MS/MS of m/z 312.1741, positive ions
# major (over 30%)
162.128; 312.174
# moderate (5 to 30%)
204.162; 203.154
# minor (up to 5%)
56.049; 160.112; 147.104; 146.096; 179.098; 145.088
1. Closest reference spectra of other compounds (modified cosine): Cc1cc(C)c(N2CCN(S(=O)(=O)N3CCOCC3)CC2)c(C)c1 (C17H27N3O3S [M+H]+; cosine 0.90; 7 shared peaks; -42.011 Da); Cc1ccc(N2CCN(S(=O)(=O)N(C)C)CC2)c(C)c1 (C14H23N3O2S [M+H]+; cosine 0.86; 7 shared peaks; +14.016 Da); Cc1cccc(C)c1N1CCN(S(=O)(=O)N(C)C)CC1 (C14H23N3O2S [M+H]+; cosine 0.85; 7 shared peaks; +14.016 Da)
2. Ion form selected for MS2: [M+H]+
3. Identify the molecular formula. C15H25N3O2S
4. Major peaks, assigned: 204.162 C13H20N2+, 203.154 C13H19N2+, 162.128 C11H16N+
5. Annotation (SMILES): N(C)(C)S(=O)(=O)N1CCN(c2c(C)cc(C)cc2C)CC1
6. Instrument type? Orbitrap ID-X
7. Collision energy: NCE 20/30/60 merged
